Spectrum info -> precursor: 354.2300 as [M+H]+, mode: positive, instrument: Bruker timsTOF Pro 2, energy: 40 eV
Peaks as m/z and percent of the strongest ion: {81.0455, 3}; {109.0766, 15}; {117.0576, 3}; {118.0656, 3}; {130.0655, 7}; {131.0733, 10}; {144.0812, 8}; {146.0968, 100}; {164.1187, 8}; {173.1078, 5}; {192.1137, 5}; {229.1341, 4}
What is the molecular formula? C20H27N5O
Name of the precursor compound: 5-({5H,6H,7H,8H,9H-cyclohepta[b]pyridin-7-yl}amino)-6-(1-ethyl-1H-pyrazol-5-yl)piperidin-2-one
Elucidated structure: CCn1nccc1C1NC(=O)CCC1NC1CCc2cccnc2CC1
